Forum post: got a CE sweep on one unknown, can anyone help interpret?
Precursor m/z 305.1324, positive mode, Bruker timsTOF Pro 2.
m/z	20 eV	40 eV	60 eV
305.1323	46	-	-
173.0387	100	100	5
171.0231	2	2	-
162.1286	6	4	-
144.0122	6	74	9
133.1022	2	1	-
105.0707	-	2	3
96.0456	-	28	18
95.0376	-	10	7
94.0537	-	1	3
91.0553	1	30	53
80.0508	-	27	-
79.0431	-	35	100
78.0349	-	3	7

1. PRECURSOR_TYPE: [M+H]+
2. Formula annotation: C16H20N2O2S
3. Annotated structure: CC(C)C(c1ccccc1)N(C)S(=O)(=O)c1cccnc1
